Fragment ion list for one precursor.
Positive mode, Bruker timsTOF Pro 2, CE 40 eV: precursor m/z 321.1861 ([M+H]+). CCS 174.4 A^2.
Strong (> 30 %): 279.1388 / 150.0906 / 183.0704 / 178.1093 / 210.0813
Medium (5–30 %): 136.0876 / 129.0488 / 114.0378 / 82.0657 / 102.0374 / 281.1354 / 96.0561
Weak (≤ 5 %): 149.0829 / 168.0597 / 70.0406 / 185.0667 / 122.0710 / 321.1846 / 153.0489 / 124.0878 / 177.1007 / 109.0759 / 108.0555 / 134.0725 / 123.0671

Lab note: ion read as [M+H]+, so M = 321.1861 - 1.0073 = 320.1788 Da.
Exam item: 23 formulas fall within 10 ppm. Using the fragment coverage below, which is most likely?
C15H24N6S +1.6 ppm, 97%
C13H26FN4O2P +3.4 ppm, 90%
C12H22F2N6O2 +5.0 ppm, 77%
C14H28N2O4S +5.8 ppm, 80%
C17H25ClN4 +6.4 ppm, 86%
Since C15H24N6S explains more fragment intensity than any rival, it was chosen (+1.6 ppm, RDBE 7).
Fragment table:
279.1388 C12H19N6S+, loss of propene (C3H6)
168.0597 C7H10N3S+, loss of C8H15N3
150.0906 C7H10N4+, loss of C8H15N2S
149.0829 C7H9N4+, loss of C8H16N2S
136.0876 C7H10N3+, loss of C8H15N3S
129.0488 C5H9N2S+, loss of C10H16N4
96.0561 C4H6N3+, loss of C11H19N3S
82.0657 C5H8N+, loss of C10H17N5S
70.0406 C2H4N3+, loss of C13H21N3S
Solution: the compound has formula C15H24N6S and SMILES C1CN(c2nc(C(C)C)ns2)CCC1c1nncn1C(C)C.
